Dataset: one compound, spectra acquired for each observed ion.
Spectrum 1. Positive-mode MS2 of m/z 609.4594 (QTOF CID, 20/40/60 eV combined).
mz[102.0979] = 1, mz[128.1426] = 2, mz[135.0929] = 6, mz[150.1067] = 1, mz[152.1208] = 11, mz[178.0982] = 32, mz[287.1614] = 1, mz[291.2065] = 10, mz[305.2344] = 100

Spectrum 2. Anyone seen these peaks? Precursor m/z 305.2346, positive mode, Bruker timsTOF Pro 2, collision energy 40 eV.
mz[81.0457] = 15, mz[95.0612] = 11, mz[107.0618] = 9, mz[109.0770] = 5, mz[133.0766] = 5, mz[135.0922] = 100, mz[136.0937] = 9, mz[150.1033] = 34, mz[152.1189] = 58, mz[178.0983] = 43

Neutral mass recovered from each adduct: 304.2261 from 609.4594 as [2M+H]+, 304.2273 from 305.2346 as [M+H]+.
formula	C17H28N4O
fragments	from the [2M+H]+ precursor, 305.2344 C17H29N4O+, 178.0982 C9H12N3O+, 135.0929 C8H11N2+
smiles	CC1CCCCC1CNC(=O)N1CCC(c2ccn[nH]2)CC1
name	N-[(2-methylcyclohexyl)methyl]-4-(1H-pyrazol-5-yl)piperidine-1-carboxamide
